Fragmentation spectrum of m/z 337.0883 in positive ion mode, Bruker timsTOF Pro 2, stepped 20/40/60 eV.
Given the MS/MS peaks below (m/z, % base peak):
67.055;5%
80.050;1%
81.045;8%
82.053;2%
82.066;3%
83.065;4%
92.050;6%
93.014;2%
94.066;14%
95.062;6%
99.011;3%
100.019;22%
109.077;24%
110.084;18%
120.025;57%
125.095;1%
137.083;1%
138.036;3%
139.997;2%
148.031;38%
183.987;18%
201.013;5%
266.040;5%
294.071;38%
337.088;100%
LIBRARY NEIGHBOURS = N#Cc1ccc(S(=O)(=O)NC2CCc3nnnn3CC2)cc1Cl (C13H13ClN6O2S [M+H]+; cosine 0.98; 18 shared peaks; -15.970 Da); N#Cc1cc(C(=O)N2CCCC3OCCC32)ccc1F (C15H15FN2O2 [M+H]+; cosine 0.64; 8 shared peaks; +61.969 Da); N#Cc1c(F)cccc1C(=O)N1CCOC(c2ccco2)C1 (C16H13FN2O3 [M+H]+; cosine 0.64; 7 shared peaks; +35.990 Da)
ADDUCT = [M+H]+
FORMULA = C13H13FN6O2S
FRAGMENTS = 201.013 C7H6FN2O2S+, 183.987 C7H3FNO2S+, 120.025 C7H3FN+, 82.066 C5H8N+, 67.055 C5H7+
SMILES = N#Cc1ccc(S(=O)(=O)NC2CCc3nnnn3CC2)cc1F
